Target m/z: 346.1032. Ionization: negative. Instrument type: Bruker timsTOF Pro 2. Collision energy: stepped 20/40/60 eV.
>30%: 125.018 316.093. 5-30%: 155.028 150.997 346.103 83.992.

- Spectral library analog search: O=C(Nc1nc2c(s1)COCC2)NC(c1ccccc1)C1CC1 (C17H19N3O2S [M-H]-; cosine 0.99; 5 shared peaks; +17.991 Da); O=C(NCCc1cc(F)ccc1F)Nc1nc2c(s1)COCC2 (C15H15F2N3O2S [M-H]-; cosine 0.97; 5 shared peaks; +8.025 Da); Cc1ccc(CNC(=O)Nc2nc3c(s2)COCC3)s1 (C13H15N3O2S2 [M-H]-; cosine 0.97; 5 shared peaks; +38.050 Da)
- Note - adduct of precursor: [M-H]-
- Computed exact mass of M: 347.1104
- Formula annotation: C17H18FN3O2S
- Neutral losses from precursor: CH2O (formaldehyde) to 316.093
- Functional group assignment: urea, benzene ring, thiazole, aryl fluoride
- Give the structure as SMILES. O=C(NCC1(c2cccc(F)c2)CC1)Nc1nc2c(s1)COCC2
